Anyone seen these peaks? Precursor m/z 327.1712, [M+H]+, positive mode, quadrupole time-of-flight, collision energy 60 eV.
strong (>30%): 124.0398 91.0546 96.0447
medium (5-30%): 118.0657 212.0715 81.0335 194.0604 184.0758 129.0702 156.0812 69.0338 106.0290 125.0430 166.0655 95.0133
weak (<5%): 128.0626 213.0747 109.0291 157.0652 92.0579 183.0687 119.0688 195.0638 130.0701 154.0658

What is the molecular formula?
C19H22N2O3
Which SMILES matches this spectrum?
CC(C)C(C)NC(=O)c1occc1CN1C(=O)Cc2ccccc21
